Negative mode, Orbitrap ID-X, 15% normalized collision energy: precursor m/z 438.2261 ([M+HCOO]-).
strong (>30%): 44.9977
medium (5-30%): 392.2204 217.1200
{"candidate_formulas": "C21H27N7O (+0.5 ppm), C21H35N3S2 (+1.7 ppm), C13H31N9O3S (+2.1 ppm); 24 CHNOPSFCl formulas within 5 ppm", "formula": "C21H27N7O", "neutral_losses": "CH2O2 (formic acid from the adduct) to 392.2204", "smiles": "Cc1cc(C)cc(C(C)NC(=O)N2CCN(c3ncnc4c3cnn4C)CC2)c1"}
